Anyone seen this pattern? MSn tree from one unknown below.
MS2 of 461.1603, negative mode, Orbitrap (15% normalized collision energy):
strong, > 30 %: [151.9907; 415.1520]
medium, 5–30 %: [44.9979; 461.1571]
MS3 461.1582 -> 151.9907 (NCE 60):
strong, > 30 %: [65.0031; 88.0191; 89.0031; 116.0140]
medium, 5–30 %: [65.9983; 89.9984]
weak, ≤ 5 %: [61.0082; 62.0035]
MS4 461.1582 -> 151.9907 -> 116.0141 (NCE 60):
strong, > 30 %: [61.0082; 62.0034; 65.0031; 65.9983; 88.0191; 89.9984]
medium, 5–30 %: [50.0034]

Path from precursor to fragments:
C22H26ClN4O5- -(C15H23N3O4)-> C7H3ClNO- -(ClH)-> C7H2NO-
Q: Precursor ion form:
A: [M+HCOO]-
Q: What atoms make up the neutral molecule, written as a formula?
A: C21H25ClN4O3
Q: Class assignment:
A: Benzenoids > Phenol ethers
Q: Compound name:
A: Androgen receptor antagonist 1
Q: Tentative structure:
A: CC1(C)C(NC(=O)c2cnn(CCO)c2)C(C)(C)C1Oc1ccc(C#N)c(Cl)c1
